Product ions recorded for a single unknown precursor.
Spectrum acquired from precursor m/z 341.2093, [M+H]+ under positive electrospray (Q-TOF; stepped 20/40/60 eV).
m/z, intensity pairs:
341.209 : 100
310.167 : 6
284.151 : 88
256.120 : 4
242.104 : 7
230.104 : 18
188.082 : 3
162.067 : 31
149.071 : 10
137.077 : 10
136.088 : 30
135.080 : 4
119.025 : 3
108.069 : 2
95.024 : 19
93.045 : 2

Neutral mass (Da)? 340.2012
Which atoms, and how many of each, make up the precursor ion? C18H25N6O+
Major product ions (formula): 310.167 C17H20N5O+; 284.151 C15H18N5O+; 242.104 C12H12N5O+; 230.104 C11H12N5O+; 162.067 C8H8N3O+; 149.071 C8H9N2O+; 136.088 C7H10N3+; 95.024 C4H3N2O+
Composition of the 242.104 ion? C12H12N5O+
Loss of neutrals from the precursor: CH5N (methylamine) to 310.167
What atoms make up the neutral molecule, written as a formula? C18H24N6O
From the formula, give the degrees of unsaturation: 10
Which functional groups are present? amide; tertiary amine; aniline nitrogen; pyridine; piperazine; pyrazole
Can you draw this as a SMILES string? CN1CCN(c2ccc(NC(=O)c3cnn(CC4CC4)c3)cn2)CC1
